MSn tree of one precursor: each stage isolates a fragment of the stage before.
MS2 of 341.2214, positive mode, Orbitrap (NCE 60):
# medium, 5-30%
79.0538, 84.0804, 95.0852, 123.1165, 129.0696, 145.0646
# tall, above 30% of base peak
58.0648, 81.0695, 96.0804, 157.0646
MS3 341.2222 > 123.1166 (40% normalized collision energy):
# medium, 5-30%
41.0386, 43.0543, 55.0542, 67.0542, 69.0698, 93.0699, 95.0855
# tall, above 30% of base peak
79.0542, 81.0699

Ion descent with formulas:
C21H29N2O2+ -(C12H14N2O2)-> C9H15+
Question: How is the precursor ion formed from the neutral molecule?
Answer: [M+H]+
Question: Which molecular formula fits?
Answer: C21H28N2O2
Question: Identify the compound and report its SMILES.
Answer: C(=O)(COc1ccc2ccccc2c1)NC1CC(C)(C)NC(C)(C)C1
